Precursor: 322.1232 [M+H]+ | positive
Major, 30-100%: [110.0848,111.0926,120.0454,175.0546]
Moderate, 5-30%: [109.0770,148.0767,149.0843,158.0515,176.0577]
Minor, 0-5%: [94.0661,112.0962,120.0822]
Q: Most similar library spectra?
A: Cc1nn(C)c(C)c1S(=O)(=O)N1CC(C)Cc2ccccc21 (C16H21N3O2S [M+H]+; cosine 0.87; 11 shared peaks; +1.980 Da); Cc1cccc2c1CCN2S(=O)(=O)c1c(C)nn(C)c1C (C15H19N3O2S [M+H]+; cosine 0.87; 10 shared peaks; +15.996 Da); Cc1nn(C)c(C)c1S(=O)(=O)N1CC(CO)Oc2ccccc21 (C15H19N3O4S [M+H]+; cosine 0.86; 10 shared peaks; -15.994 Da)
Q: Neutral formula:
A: C15H19N3O3S
Q: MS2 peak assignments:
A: 149.0843 C9H11NO+; 120.0454 C7H6NO+; 111.0926 C6H11N2+; 110.0848 C6H10N2+; 109.0770 C6H9N2+
Q: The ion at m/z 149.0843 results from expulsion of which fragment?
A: C6H9N2O2S
Q: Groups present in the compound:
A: aniline nitrogen, sulfonamide, benzene ring, pyrazole
Q: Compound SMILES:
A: Cc1nn(C)c(C)c1S(=O)(=O)N1CC(C)Oc2ccccc21
Q: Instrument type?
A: Bruker timsTOF Pro 2
Q: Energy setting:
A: 40 eV
Q: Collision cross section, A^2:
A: 169.1
